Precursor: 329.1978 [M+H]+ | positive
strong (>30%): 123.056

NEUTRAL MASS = 328.1899
CANDIDATE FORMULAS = C9H26FN8O2P (+1.5 ppm), C15H25FN4O3 (-1.7 ppm), C18H24N4O2 (+1.8 ppm); 29 CHNOPSFCl formulas within 10 ppm
FORMULA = C18H24N4O2
PRECURSOR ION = C18H25N4O2+
RDBE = 9
GROUPS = amide, methoxy, aniline nitrogen, benzene ring, piperidine, pyrazole
SMILES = COc1cccc(NC2CCN(C(=O)c3n[nH]c(C)c3C)CC2)c1
INSTRUMENT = Bruker timsTOF Pro 2
COLLISION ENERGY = 60 eV
CCS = 181.2
